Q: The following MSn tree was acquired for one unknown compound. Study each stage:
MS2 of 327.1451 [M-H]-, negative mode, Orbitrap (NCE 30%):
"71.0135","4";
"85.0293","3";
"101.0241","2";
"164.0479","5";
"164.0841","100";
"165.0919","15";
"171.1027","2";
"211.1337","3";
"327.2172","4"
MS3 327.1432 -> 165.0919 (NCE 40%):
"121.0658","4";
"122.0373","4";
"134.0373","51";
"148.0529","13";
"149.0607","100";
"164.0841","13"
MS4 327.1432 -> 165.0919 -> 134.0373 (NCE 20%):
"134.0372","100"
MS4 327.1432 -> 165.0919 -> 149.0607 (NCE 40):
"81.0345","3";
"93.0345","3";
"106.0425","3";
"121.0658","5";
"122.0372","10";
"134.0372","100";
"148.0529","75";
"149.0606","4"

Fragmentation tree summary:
C16H23O7- -(C6H10O5)-> C10H13O2- -(C2H7)-> C8H6O2-
C16H23O7- -(C6H10O5)-> C10H13O2- -(CH4)-> C9H9O2-
Q: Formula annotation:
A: C16H24O7
Q: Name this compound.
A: Zataroside B
Q: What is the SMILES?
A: Cc1cc(O)c(C(C)C)cc1OC1OC(CO)C(O)C(O)C1O
